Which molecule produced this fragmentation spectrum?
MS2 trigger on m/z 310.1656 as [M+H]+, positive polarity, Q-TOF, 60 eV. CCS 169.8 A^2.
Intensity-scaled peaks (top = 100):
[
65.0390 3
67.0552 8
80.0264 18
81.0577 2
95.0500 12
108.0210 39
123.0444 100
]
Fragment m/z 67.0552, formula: C5H7+. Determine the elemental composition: C16H23NO5. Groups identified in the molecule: carboxylic acid, amide, furan. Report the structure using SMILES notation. CCOC1CC(NC(=O)c2ccoc2CC)(C(=O)O)C1(C)C. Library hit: 3-ethoxy-1-(2-ethylfuran-3-amido)-2,2-dimethylcyclobutane-1-carboxylic acid.
